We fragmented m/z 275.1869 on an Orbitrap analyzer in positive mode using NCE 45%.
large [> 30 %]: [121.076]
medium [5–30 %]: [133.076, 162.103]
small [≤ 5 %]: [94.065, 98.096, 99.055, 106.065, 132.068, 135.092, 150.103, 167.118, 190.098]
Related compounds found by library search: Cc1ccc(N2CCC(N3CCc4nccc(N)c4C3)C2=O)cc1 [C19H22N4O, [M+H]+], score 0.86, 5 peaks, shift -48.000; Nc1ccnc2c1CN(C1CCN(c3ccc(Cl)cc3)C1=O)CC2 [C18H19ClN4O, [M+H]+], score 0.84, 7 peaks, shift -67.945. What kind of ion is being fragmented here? [M+H]+. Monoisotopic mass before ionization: 274.1794. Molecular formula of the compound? C15H22N4O. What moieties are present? amide, tertiary amine, pyridine. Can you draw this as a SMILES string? Nc1ccnc2c1CN(CC(=O)NCC1CCC1)CC2. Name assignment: 2-(4-amino-5,6,7,8-tetrahydro-1,6-naphthyridin-6-yl)-N-(cyclobutylmethyl)acetamide.
